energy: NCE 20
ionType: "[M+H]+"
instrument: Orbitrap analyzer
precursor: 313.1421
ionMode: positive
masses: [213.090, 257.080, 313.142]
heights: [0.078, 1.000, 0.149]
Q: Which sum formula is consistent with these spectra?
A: C14H21ClN4O2
Q: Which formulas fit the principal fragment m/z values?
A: 257.080 C10H14ClN4O2+; 213.090 C9H14ClN4+
Q: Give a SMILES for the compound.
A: n1c(N2CCN(C(=O)OC(C)(C)C)CC2)cc(Cl)nc1C
